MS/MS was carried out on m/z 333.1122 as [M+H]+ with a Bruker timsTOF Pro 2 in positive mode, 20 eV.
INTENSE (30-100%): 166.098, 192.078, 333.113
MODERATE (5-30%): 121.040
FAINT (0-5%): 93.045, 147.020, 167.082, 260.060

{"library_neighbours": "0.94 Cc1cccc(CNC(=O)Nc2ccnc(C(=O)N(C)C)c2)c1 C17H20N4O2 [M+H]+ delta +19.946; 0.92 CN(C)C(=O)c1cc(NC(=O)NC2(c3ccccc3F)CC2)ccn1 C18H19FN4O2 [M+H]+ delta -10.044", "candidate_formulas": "C16H17ClN4O2 (+2.8 ppm), C10H19ClF2N4O4 (-4.1 ppm), C9H14ClFN10O (+7.4 ppm), C10H24N2O6S2 (-8.0 ppm); 82 CHNOPSFCl formulas within 10 ppm", "formula": "C16H17ClN4O2", "smiles": "CN(C)C(=O)c1cc(NC(=O)NCc2cccc(Cl)c2)ccn1", "name": "4-({[(3-chlorophenyl)methyl]carbamoyl}amino)-N,N-dimethylpyridine-2-carboxamide"}
